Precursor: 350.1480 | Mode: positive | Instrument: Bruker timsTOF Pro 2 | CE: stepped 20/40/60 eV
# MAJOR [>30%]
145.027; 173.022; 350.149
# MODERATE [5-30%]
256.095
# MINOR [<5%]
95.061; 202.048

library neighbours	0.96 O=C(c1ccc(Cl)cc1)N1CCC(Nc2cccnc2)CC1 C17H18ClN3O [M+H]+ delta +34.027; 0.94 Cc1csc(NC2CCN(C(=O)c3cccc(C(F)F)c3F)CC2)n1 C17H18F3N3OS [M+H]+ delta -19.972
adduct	[M+H]+
formula	C18H18F3N3O
fragments	256.095 C13H13F3NO+; 173.022 C8H4F3O+; 145.027 C7H4F3+
rdbe	10
name	N-{1-[4-(trifluoromethyl)benzoyl]piperidin-4-yl}pyridin-3-amine
smiles	O=C(c1ccc(C(F)(F)F)cc1)N1CCC(Nc2cccnc2)CC1
